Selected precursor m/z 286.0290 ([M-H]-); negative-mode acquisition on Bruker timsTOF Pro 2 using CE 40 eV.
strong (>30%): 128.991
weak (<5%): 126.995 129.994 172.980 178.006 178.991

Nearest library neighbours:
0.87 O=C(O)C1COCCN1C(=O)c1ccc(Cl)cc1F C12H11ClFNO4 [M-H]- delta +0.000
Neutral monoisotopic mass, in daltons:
287.0361
Candidate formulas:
C12H11ClFNO4 (+0.7 ppm), C12H14ClNO3S (-7.0 ppm), C9H8F2N5O2P (-7.3 ppm), C9H9N3O8 (-9.4 ppm); 46 CHNOPSFCl formulas within 10 ppm
Top-ranked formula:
C12H11ClFNO4
Translate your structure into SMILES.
O=C(O)C1COCCN1C(=O)c1cc(Cl)ccc1F
